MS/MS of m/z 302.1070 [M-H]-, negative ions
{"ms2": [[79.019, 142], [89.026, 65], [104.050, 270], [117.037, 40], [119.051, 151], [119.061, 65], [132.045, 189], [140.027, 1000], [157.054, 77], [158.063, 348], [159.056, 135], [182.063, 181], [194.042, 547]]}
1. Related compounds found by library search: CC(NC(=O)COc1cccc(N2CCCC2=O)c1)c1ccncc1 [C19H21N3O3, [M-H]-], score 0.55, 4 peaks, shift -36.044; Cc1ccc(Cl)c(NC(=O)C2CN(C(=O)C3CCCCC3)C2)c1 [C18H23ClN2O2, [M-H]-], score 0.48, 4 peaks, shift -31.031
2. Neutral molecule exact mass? 303.1138
3. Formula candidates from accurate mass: C16H18ClN3O (+1.4 ppm), C17H13N5O (+7.5 ppm), C12H22N3O2PS (-9.1 ppm); 39 CHNOPSFCl formulas within 10 ppm
4. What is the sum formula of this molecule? C16H18ClN3O
5. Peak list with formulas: 158.063 C10H8NO-; 140.027 C7H7ClN-; 132.045 C8H6NO-; 119.051 C8H7O-; 104.050 C7H6N-
6. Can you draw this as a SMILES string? c1cc(C)c(Cl)cc1NC(=O)C1CCc2cnn(C)c2C1
7. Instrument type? Bruker timsTOF Pro 2
8. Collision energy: 60 eV
